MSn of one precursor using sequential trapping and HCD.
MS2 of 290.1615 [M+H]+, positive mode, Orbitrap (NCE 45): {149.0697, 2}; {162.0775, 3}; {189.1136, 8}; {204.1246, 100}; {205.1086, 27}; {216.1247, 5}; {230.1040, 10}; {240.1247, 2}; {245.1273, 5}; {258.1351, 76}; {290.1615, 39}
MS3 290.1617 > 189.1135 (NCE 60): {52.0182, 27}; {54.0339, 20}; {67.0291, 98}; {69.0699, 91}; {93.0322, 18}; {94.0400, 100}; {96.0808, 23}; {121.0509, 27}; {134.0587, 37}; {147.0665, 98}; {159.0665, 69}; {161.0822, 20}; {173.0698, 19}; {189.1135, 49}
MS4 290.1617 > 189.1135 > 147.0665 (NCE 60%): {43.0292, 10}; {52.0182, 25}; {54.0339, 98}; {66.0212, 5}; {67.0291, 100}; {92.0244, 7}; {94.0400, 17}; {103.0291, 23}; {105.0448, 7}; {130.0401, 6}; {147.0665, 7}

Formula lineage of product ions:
C14H20N5O2+ -(C4H7NO2)-> C10H13N4+ -(C3H6)-> C7H7N4+
1. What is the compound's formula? C14H19N5O2
2. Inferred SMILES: COCCc1nc(-c2cnc(C3CCCC3)nc2N)no1
